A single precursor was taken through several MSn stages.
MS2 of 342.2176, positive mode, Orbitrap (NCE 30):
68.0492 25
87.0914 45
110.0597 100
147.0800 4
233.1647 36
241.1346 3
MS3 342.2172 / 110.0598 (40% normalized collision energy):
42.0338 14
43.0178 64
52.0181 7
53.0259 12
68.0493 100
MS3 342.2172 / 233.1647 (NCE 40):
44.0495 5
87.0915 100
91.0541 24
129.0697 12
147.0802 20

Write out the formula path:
C20H28N3O2+, minus C14H20N2O gives C6H8NO+
C20H28N3O2+, minus C6H7NO gives C14H21N2O+
- What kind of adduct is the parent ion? [M+H]+
- Neutral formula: C20H27N3O2
- Give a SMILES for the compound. Cc1noc(C)c1CN1CCN(C(=O)CCCc2ccccc2)CC1
